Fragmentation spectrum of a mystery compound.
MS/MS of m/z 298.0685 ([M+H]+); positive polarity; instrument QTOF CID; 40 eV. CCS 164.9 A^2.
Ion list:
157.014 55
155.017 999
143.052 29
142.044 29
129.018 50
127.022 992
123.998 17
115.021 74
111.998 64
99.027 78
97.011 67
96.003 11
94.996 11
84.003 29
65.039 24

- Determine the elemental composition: C12H15N3O2S2
- Top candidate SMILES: CCn1c(C)nnc1SCc1ccc(C(=O)OC)s1
- Common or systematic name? methyl 5-{[(4-ethyl-5-methyl-4H-1,2,4-triazol-3-yl)sulfanyl]methyl}thiophene-2-carboxylate
